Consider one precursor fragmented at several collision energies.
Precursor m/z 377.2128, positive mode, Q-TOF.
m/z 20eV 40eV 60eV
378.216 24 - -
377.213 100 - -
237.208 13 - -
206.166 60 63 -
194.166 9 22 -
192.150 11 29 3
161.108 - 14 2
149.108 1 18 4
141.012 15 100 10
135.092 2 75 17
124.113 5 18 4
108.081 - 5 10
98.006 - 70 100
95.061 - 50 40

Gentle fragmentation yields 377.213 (C18H29N6OS+) as the main ion, while stronger fragmentation makes 98.006 (C4H4NS+) the main ion.
{"adduct": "[M+H]+", "fragments": "237.208 C13H25N4+; 206.166 C12H20N3+; 194.166 C11H20N3+; 192.150 C11H18N3+; 161.108 C10H13N2+; 149.108 C9H13N2+; 141.012 C5H5N2OS+; 135.092 C8H11N2+", "formula": "C18H28N6OS", "smiles": "CCN1CCCC(CN(C)C(=O)NCc2cscn2)C1c1cnn(C)c1"}
